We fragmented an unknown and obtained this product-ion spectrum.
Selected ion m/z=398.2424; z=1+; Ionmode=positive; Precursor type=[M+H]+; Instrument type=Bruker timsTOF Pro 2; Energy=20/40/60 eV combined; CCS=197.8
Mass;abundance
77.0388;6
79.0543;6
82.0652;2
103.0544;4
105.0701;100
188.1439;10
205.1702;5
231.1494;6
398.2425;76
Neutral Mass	397.2341
Precursor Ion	C21H31F3N3O+
Diagnostic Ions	77.0388 = phenyl
Formula	C21H30F3N3O
Groups	tertiary amine; urea; benzene ring; piperidine; trifluoromethyl
Smiles	Cc1ccccc1CN1CCC(NC(=O)NC2CCC(C(F)(F)F)CC2)CC1
